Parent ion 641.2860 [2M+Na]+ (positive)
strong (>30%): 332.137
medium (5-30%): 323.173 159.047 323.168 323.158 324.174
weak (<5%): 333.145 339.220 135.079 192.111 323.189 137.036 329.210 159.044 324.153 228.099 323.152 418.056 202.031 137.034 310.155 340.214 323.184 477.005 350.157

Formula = C18H19N3O2
Smiles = Cc1ccc2oc(C(=O)N3CCCC3c3cnn(C)c3)cc2c1
Instrument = Bruker timsTOF Pro 2
Collision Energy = 60 eV
Ccs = 250.0
